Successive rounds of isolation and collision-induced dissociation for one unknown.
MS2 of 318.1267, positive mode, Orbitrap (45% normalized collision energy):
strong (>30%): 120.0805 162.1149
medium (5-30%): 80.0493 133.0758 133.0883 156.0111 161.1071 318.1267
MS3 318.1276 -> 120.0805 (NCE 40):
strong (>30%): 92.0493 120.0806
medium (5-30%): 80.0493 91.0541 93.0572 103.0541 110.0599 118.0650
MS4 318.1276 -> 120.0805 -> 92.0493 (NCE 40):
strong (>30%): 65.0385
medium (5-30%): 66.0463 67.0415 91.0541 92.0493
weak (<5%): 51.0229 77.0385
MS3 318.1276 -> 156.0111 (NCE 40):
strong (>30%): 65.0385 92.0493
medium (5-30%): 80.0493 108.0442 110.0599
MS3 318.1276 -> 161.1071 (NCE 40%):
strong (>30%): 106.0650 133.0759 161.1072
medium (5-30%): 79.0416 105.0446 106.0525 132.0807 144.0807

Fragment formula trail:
C16H20N3O2S+ -(C8H10N2O2S)-> C8H10N+ -(C2H4)-> C6H6N+
C16H20N3O2S+ -(C10H14N2)-> C6H6NO2S+
C16H20N3O2S+ -(C6H7NO2S)-> C10H13N2+
adduct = [M+H]+
formula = C16H19N3O2S
smiles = Nc1ccc(S(=O)(=O)N2CCCCC2c2cccnc2)cc1
